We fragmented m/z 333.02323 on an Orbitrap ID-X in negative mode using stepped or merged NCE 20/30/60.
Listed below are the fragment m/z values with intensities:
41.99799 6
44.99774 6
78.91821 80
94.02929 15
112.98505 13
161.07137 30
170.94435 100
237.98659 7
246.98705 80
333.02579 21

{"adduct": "[M-H]-", "formula": "C15H15BrN2O2", "smiles": "CC(C)(Oc1ccc(Br)cc1)C(=O)Nc1cccnc1"}
